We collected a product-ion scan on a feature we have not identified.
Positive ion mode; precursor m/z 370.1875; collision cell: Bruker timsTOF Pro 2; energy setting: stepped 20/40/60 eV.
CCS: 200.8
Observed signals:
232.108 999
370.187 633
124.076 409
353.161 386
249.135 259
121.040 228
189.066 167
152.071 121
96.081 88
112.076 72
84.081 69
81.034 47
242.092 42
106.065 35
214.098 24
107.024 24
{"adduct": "[M+H]+", "formula": "C19H23N5O3", "name": "N-(5-carbamoyl-1H-pyrrol-3-yl)-1-[(phenylcarbamoyl)methyl]piperidine-3-carboxamide", "smiles": "C1(C(=O)Nc2c[nH]c(C(N)=O)c2)CCCN(CC(=O)Nc2ccccc2)C1"}
